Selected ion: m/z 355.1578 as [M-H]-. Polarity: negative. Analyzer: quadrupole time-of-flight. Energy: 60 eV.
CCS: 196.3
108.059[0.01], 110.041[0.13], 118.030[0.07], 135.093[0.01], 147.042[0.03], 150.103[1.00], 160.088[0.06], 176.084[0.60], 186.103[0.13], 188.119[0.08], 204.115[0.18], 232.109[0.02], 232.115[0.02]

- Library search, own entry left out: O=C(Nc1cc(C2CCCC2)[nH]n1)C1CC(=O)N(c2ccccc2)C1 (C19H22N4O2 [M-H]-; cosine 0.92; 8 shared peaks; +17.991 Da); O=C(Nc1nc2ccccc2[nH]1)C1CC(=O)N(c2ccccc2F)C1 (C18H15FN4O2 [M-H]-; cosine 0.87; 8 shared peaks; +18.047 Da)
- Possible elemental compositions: C19H21FN4O2 (+0.6 ppm), C16H25ClF4N2 (+2.4 ppm), C14H24N6O3S (+5.7 ppm), C13H26ClFN4O4 (+6.8 ppm), C11H22F2N6O5 (+8.7 ppm); 59 CHNOPSFCl formulas within 10 ppm
- Give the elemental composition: C19H21FN4O2
- Main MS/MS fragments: 188.119 C11H14N3-; 186.103 C11H12N3-; 160.088 C9H10N3-; 150.103 C8H12N3-; 118.030 C7H4NO-; 110.041 C6H5FN-
- Degree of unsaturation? 11
- Canonical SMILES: O=C(Nc1cc(C2CCCC2)[nH]n1)C1CC(=O)N(c2ccccc2F)C1
